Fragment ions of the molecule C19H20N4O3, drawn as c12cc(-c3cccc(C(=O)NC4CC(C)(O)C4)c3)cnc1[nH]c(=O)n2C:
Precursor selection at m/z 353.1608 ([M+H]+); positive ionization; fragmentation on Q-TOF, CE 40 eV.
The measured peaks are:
Tall (>30%): 224.0820 [C13H10N3O+] 252.0769 [C14H10N3O2+] 295.1192 [C16H15N4O2+] | Medium (5-30%): 226.0959 [C13H12N3O+] 269.1039 [C14H13N4O2+] 353.1615 [C19H21N4O3+] | Short (<5%): 67.0540 [C5H7+] 167.0606
